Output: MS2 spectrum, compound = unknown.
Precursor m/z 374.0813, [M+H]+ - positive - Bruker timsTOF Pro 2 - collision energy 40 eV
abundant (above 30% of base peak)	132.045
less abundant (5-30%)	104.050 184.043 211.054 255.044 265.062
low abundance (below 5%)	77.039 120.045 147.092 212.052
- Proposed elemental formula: C17H15N3O5S
- SMILES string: c1c(S(=O)(=O)N(C)C)ccc2c1oc(=O)n2Cc1nc2ccccc2o1
